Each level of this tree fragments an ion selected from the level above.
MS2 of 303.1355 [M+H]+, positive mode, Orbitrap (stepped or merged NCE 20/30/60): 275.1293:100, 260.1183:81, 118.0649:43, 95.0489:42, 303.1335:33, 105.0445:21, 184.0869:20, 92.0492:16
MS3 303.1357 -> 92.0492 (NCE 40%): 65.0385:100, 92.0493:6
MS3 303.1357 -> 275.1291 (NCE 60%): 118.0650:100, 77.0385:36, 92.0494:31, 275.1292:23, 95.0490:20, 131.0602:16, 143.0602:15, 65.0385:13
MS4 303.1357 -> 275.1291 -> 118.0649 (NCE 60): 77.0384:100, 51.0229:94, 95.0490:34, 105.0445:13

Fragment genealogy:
C17H15N6+ -(N2)-> C17H15N4+
FORMULA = C17H14N6
SMILES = c1ccccc1-n1nnnc1-c1cnn(-c2ccccc2)c1C
